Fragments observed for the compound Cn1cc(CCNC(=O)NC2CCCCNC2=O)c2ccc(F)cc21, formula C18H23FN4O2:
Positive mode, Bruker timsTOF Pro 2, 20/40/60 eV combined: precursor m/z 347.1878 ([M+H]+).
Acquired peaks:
84.0811 (85, C5H10N+), 129.1026 (100, C6H13N2O+), 176.0878 (7, C11H11FN+)
Collision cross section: 171.4
